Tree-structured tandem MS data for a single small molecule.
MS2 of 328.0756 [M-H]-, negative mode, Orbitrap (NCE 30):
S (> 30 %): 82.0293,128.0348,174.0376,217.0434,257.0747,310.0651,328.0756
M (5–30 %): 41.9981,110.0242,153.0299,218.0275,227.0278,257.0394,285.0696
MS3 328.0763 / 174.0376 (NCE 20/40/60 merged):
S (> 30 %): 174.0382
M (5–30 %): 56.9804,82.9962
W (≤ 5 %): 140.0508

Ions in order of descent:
C16H14N3O3S-, minus C6H6N2O3 gives C10H8NS-
Molecular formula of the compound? C16H15N3O3S
Proposed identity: N-(2,6-dioxopiperidin-3-yl)-2-methyl-6-(thiophen-2-yl)pyridine-3-carboxamide
Molecular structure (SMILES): Cc1nc(-c2cccs2)ccc1C(=O)NC1CCC(=O)NC1=O
